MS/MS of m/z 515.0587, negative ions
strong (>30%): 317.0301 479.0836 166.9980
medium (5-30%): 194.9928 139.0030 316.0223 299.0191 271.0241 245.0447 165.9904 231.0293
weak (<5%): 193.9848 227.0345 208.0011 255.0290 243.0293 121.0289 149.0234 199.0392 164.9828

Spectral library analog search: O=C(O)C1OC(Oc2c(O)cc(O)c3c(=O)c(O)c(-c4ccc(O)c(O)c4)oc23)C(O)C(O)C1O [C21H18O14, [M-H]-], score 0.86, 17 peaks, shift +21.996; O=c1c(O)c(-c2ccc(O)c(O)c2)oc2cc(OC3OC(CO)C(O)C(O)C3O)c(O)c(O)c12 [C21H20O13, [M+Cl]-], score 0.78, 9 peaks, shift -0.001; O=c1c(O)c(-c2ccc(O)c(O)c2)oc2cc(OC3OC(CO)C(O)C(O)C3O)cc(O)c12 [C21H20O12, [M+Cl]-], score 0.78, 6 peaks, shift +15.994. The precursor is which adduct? [M+Cl]-. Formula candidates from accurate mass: C21H20O13 (-2.3 ppm), C19H19F3O11 (+2.8 ppm), C16H17ClF4N8OS (+4.6 ppm); 241 CHNOPSFCl formulas within 5 ppm. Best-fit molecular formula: C21H20O13. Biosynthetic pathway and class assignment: Shikimates and Phenylpropanoids > Flavonoids > Flavonols. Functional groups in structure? phenol, alcohol, glycoside, benzene ring. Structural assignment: OC1C(Oc2c(O)cc(O)c3c(=O)c(O)c(-c4ccc(O)c(O)c4)oc23)OC(CO)C(O)C1O. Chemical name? Gossypin. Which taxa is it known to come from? Phedimus kamtschaticus. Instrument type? Orbitrap ID-X. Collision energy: stepped or merged NCE 15/20/60.
